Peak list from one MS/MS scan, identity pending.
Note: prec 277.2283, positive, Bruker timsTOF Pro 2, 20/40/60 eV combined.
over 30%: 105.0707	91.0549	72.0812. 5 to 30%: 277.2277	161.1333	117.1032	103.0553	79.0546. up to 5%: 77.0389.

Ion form [M+H]+; neutral M computed as 277.2283 - 1.0073 = 276.2210.
10 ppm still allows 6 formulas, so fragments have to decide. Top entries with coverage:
C14H29FN2O2 -1.0 ppm, 38%
C15H33O2P -2.9 ppm, 0%
C17H28N2O +3.1 ppm, 100%
C10H25FN8 +8.7 ppm, 41%
C14H32N2OS -9.1 ppm, 38%
Fragment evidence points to C17H28N2O; deviation +3.1 ppm, 5 rings plus double bonds.
Major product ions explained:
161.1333 C12H17+, loss of C5H12N2O
117.1032 C5H13N2O+, loss of C12H16
105.0707 C8H9+, loss of C9H20N2O
91.0549 C7H7+, loss of C10H22N2O; benzyl/tropylium
72.0812 C4H10N+, loss of C13H19NO
Structural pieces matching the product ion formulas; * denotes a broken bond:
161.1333 *C(CC(C)(C)C)c1ccccc1
117.1032 *NC(=O)C(CC)NC
105.0707 *CC(*)c1ccccc1
91.0549 *C(*)c1ccccc1
Verdict: CCC(NC)C(=O)NC(CC(C)(C)C)c1ccccc1 (formula C17H28N2O).
